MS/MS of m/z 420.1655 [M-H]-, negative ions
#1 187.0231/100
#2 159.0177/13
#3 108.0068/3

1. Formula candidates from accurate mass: C20H22F3N5O2 (+0.5 ppm), C17H26ClF6N3 (+2.0 ppm), C18H27N7OS2 (+2.2 ppm), C17H23N7O6 (+4.3 ppm), C16H29Cl2N7O2 (-7.6 ppm); 134 CHNOPSFCl formulas within 10 ppm
2. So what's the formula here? C20H22F3N5O2
3. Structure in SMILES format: CCOc1ccc(C2(CNc3ccc4nnc(C(F)(F)F)n4n3)CCOCC2)cc1
4. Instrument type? Bruker timsTOF Pro 2
5. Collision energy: 60 eV
6. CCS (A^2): 199.7
